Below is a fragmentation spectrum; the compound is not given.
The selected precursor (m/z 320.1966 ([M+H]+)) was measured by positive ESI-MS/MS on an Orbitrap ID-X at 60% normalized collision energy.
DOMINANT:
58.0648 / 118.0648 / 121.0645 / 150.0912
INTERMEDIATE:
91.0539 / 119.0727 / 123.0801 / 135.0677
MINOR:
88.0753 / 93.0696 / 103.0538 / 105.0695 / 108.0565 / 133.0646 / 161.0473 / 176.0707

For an [M+H]+ ion, the uncharged species has mass 320.1966 - 1.0073 = 319.1893 Da.
5 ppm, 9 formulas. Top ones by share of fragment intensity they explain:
C17H25N3O3 -0.8 ppm, 100%
C11H26N7O2P +2.4 ppm, 73%
C10H25N9OS -3.0 ppm, 74%
C10H22FN9O2 +4.0 ppm, 73%
C17H28ClF2N +4.7 ppm, 30%
Preferred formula C17H25N3O3 -- -0.8 ppm, RDBE 7, strongest fragment support.
Main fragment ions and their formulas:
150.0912 C9H12NO+, loss of C8H14N2O2
135.0677 C8H9NO+, loss of C9H17N2O2
123.0801 C8H11O+, loss of C9H15N3O2
121.0645 C8H9O+, loss of C9H17N3O2
118.0648 C8H8N+, loss of C9H18N2O3
91.0539 C7H7+, loss of C10H19N3O3; benzyl/tropylium
58.0648 C3H8N+, loss of C14H18N2O3
Structural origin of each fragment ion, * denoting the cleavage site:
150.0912 *NCC(*)c1ccccc1OC
123.0801 *C(*)c1ccccc1OC
121.0645 *C(*)c1ccccc1OC
58.0648 *NC1CC1
ID: COc1ccccc1C(CNC(=O)NC1CC1)N1CCOCC1  FORMULA: C17H25N3O3
